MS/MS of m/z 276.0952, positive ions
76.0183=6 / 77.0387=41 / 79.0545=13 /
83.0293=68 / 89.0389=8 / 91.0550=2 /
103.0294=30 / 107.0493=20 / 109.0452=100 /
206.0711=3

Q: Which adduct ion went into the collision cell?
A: [M+H]+
Q: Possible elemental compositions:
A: C11H12F3N3O2 (-0.9 ppm), C14H11F2N3O (+3.3 ppm), C8H14ClN7O2 (-6.6 ppm), C11H18ClN3OS (+7.3 ppm); 29 CHNOPSFCl formulas within 10 ppm
Q: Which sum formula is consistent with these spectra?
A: C14H11F2N3O
Q: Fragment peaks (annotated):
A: 109.0452 C7H6F+; 107.0493 C7H7O+; 103.0294 C6H3N2+; 79.0545 C6H7+; 77.0387 C6H5+
Q: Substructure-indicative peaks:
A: 77.0387 = phenyl
Q: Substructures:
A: nitrile, benzene ring, pyridine
Q: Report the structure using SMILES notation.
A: N#Cc1ccc(NCc2ccccc2OC(F)F)nc1
Q: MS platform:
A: Bruker timsTOF Pro 2
Q: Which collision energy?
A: 60 eV
Q: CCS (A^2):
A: 159.9
